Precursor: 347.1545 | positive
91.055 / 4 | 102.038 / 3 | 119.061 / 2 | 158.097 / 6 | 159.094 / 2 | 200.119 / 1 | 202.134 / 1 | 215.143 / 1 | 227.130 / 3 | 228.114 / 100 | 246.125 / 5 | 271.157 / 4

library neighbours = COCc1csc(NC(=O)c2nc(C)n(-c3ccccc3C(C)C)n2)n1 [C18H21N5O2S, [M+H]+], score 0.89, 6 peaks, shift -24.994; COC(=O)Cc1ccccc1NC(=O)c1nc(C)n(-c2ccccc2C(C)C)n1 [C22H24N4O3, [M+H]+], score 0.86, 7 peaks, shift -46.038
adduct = [M+H]+
candidate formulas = C14H23FN4O3S (-0.8 ppm), C17H22N4O2S (+2.5 ppm), C13H27FO7S (+3.1 ppm); 69 CHNOPSFCl formulas within 10 ppm
formula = C17H22N4O2S
fragments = 228.114 C13H14N3O+, 227.130 C13H15N4+, 91.055 C7H7+
smiles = Cc1nc(C(=O)N2CCS(=O)CC2)nn1-c1ccccc1C(C)C
instrument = Bruker timsTOF Pro 2
collision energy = 40 eV
ccs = 180.7
